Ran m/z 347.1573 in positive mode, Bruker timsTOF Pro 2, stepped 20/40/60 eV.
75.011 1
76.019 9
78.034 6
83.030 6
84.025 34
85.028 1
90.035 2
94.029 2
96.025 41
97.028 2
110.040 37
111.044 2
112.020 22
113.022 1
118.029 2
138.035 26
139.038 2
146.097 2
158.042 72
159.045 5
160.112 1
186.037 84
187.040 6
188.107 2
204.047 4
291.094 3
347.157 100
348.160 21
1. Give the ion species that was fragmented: [M+H]+
2. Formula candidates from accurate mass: C14H18N8O3 (-0.5 ppm), C19H20F2N2O2 (+2.1 ppm), C18H25ClF2O2 (-3.2 ppm); 67 CHNOPSFCl formulas within 10 ppm
3. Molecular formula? C19H20F2N2O2
4. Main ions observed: 291.094 C15H13F2N2O2+, 186.037 C8H6F2NO2+, 158.042 C7H6F2NO+, 138.035 C7H5FNO+, 110.040 C6H5FN+, 78.034 C5H4N+, 76.019 C5H2N+
5. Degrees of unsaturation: 10
6. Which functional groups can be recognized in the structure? amide; benzene ring; pyridine
7. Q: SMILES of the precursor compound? CC1(C)CCN(C(=O)c2ncccc2OCC(F)F)c2ccccc21
